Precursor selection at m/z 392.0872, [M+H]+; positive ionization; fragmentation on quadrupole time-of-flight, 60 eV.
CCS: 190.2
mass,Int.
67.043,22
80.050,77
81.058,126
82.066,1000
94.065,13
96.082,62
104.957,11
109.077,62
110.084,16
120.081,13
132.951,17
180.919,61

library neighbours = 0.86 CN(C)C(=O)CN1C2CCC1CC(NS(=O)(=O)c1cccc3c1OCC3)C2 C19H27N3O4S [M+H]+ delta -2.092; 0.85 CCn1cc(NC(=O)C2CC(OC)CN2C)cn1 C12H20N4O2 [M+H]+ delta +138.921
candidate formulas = C11H23FN3O5PS2 (-0.4 ppm), C15H22ClN3O3S2 (+2.1 ppm), C19H16F2NO4P (+3.6 ppm), C14H16F6NO3P (+7.0 ppm); 175 CHNOPSFCl formulas within 10 ppm
formula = C15H22ClN3O3S2
smiles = CN(C)C(=O)CN1C2CCC1CC(NS(=O)(=O)c1sccc1Cl)C2
